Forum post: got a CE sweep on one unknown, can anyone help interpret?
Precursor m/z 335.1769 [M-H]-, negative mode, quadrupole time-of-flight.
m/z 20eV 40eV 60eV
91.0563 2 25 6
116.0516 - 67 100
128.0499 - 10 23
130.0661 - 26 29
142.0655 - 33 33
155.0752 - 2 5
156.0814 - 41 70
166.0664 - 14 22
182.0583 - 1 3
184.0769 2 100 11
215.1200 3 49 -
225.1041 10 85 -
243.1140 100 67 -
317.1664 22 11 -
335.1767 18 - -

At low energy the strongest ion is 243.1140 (C14H15N2O2-), but at high energy 116.0516 (C8H6N-) outgrows it.
Formula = C21H24N2O2
Smiles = O=C(CCCc1c[nH]c2ccccc12)NCC(O)Cc1ccccc1
Name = N-(2-hydroxy-3-phenylpropyl)-4-(1H-indol-3-yl)butanamide
